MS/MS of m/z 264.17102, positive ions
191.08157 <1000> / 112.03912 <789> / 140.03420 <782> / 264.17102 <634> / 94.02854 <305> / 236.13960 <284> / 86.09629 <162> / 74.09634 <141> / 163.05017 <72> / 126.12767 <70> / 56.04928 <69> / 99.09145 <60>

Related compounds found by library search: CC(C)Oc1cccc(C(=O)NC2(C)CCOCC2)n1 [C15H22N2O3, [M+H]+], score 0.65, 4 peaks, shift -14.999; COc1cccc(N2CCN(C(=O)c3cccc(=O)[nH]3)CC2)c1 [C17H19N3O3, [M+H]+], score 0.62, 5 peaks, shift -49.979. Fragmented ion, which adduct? [M+H]+. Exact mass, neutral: 263.1634. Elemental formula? C14H21N3O2. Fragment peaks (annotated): 236.13960 C12H18N3O2+, 191.08157 C10H11N2O2+, 94.02854 C5H4NO+. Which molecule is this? 6-[3-(diethylamino)pyrrolidine-1-carbonyl]-1,2-dihydropyridin-2-one. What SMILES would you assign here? CCN(CC)C1CCN(C(=O)c2cccc(=O)[nH]2)C1. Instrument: Orbitrap ID-X. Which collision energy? NCE 20/30/60 merged.
